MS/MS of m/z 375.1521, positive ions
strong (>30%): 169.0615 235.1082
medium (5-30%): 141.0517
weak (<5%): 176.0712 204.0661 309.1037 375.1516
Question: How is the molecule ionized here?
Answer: [M+H]+
Question: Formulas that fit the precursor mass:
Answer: C20H20F2N2O3 (+1.7 ppm), C15H29ClFO5P (+6.2 ppm), C10H24FN6O6P (-8.2 ppm), C17H30Cl2F2S (+9.3 ppm); 101 CHNOPSFCl formulas within 10 ppm
Question: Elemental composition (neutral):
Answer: C20H20F2N2O3
Question: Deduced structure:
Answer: CC(c1ccc(F)c(F)c1)N(C)C(=O)CN1C(=O)C2C3C=CC(C3)C2C1=O
Question: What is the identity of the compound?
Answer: N-[1-(3,4-difluorophenyl)ethyl]-2-{3,5-dioxo-4-azatricyclo[5.2.1.0,2,6]dec-8-en-4-yl}-N-methylacetamide
Question: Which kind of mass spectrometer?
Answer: Bruker timsTOF Pro 2
Question: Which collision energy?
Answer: 20 eV
Question: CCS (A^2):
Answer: 182.9
